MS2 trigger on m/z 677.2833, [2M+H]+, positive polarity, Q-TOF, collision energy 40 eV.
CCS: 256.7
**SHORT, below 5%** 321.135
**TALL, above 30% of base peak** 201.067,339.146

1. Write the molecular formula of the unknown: C18H18N4O3
2. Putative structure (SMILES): CN(Cc1cccc(=O)[nH]1)C(=O)c1ccc2c(c1)[nH]c(=O)n2C1CC1
